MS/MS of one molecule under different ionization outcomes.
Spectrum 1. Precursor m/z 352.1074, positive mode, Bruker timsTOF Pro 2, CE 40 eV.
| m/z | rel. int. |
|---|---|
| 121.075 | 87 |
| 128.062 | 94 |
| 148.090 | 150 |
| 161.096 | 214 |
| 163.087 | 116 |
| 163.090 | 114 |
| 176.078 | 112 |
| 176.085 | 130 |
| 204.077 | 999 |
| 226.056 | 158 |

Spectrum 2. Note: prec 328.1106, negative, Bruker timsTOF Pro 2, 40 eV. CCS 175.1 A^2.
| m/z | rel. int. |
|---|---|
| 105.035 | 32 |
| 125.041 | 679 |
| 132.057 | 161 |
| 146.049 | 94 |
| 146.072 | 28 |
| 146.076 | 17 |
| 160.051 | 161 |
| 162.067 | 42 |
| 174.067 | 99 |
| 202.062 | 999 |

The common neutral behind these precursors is 329.1182 from 352.1074 as [M+Na]+; 329.1179 from 328.1106 as [M-H]-.
1. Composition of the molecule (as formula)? C17H16FN3O3
2. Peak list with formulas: from the [M+Na]+ precursor, 204.077 C10H10N3O2+, 176.085 C9H12FNNa+, 176.078 C7H11N3NaO+
3. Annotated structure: Cc1ccc(F)c(OCC(=O)N2CC(=O)Nc3c(C)ccnc32)c1
